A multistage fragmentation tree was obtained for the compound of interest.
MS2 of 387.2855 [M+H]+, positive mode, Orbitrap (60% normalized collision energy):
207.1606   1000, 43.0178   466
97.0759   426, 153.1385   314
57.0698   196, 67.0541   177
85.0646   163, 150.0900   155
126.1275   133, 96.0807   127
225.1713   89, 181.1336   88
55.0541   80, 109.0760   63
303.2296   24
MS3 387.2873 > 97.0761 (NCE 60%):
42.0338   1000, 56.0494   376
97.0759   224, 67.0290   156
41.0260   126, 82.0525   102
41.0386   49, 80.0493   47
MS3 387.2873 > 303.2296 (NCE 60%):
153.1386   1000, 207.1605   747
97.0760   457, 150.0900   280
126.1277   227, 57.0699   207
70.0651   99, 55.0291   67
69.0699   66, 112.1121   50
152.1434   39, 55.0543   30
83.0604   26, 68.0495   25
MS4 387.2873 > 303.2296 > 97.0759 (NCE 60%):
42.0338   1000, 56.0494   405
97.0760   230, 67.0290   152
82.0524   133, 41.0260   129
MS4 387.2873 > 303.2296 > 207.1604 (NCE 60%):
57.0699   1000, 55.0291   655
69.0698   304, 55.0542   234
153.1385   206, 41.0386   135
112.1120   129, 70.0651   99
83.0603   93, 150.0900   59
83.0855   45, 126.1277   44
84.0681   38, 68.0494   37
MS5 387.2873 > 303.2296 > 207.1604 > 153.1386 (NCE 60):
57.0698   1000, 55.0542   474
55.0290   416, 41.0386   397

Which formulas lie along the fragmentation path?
C21H35N6O+ -(C16H26N4O)-> C5H9N2+
C21H35N6O+ -(C5H8O)-> C16H27N6+ -(C11H18N4)-> C5H9N2+
C21H35N6O+ -(C5H8O)-> C16H27N6+ -(C5H8N2)-> C11H19N4+ -(C2H2N2)-> C9H17N2+
Q: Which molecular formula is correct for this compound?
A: C21H34N6O
Q: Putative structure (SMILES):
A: Cc1cc(C)n(Cc2nnc(N3CCC(C(C)(C)C)C3)n2CC2CCCO2)n1
